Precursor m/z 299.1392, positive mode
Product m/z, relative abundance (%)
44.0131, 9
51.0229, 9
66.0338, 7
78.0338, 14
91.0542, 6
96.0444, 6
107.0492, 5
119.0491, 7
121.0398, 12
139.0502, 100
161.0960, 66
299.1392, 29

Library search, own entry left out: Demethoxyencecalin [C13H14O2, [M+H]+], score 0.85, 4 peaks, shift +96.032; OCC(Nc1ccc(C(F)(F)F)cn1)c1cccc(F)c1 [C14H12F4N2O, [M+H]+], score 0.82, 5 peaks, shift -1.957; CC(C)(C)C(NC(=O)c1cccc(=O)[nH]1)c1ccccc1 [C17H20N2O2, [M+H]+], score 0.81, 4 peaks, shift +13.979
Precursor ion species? [M+H]+
Monoisotopic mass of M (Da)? 298.1317
Which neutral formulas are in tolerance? C17H18N2O3 (+0.6 ppm), C11H24Cl2N4O (-2.7 ppm), C9H22N4O5S (+2.8 ppm), C11H19N6O2P (+4.1 ppm); 17 CHNOPSFCl formulas within 5 ppm
Which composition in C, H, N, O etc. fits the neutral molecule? C17H18N2O3
Which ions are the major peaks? 161.0960 C11H13O+, 139.0502 C6H7N2O2+, 121.0398 C6H5N2O+, 78.0338 C5H4N+, 44.0131 CH2NO+
Any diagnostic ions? 91.0542 = benzyl/tropylium
Functional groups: amide, benzene ring, pyridine
What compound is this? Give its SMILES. CC1(C)CC(NC(=O)c2cc[nH]c(=O)c2)c2ccccc2O1
MS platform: Orbitrap ID-X, MSn scans merged into one pseudo-MS2
CE: stepped or merged NCE 20/30/40/60
